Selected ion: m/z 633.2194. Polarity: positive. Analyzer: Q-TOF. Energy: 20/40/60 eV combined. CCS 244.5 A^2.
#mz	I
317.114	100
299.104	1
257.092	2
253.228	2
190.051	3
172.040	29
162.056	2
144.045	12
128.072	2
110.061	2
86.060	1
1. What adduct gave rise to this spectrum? [2M+H]+
2. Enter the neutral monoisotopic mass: 316.1059
3. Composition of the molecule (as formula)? C16H16N2O5
4. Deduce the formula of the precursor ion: C32H33N4O10+
5. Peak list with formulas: 317.114 C16H17N2O5+; 172.040 C10H6NO2+; 144.045 C9H6NO+
6. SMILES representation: O=C(O)CC1CN(C(=O)c2cc3ccccc3c(=O)[nH]2)CCO1
7. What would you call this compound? 2-[4-(1-oxo-1,2-dihydroisoquinoline-3-carbonyl)morpholin-2-yl]acetic acid
